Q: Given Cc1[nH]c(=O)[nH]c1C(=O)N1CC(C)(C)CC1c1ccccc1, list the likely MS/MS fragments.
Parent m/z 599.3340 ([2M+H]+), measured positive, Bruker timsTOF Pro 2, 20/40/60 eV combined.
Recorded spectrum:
Major (>30%): [300.1706 [C17H22N3O2+]]
Moderate (5-30%): [117.0713 [C9H9+] / 125.0358 [C5H5N2O2+] / 142.0612 [C5H8N3O2+] / 154.0606 [C6H8N3O2+] / 159.1171 [C12H15+] / 176.1422 [C12H18N+]]
Minor (<5%): [154.0633]
Ion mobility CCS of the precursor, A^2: 247.8
